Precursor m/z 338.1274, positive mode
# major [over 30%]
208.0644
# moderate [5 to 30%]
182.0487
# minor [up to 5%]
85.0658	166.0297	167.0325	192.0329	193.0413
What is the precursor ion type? [M+H]+. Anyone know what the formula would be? C16H20ClN3O3. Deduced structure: CC(OCC1CCCO1)C(=O)Nc1nc2cc(Cl)ccc2n1C. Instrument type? Bruker timsTOF Pro 2. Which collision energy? 40 eV. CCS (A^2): 177.5.
